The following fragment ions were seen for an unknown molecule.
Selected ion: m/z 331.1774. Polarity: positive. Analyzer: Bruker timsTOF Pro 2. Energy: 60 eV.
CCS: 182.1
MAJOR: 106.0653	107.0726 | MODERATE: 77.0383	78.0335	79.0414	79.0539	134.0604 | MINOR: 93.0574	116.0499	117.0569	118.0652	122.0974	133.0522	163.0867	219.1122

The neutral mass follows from [M+H]+ as 331.1774 - 1.0073 = 330.1701 Da.
37 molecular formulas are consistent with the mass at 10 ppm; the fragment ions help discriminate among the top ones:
C10H22N10OS +0.7 ppm, 100%
C17H22N4O3 +2.8 ppm, 100%
C15H19FN8 -4.7 ppm, 100%
C11H23N8O2P +6.0 ppm, 100%
Tie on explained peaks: C17H22N4O3 vs C15H19FN8. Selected C17H22N4O3 at +2.8 ppm, RDBE 9.
Top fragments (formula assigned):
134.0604 C8H8NO+, loss of C9H15N3O2
107.0726 C7H9N+, loss of C10H14N3O3
106.0653 C7H8N+, loss of C10H15N3O3
93.0574 C6H7N+, loss of C11H16N3O3
79.0414 C5H5N+, loss of C12H18N3O3
78.0335 C5H4N+, loss of C12H19N3O3
77.0383 C6H5+, loss of C11H18N4O3
Fragment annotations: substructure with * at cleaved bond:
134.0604 *C(=O)c1ccncc1CC
107.0726 *c1ccncc1CC
106.0653 *c1ccncc1CC
93.0574 *Cc1cnccc1*
Confirmed: CCc1cnccc1C(=O)N1CCOC(c2nnc(C(C)C)o2)C1 (C17H22N4O3).
Note: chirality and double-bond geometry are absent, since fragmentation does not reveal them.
